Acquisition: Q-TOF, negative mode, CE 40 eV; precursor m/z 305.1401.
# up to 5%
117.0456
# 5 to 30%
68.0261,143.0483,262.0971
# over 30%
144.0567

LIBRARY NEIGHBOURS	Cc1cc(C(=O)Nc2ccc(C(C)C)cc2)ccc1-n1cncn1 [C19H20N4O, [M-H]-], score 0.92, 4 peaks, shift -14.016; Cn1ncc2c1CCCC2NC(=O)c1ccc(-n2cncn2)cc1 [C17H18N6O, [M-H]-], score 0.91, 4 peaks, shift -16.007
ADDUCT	[M-H]-
FORMULA	C18H18N4O
FRAGMENTS	144.0567 C8H6N3-; 143.0483 C10H7O-; 68.0261 C2H2N3-
RDBE	12
SMILES	O=C(NC(C)c1ccccc1C)c1ccc(-n2cncn2)cc1
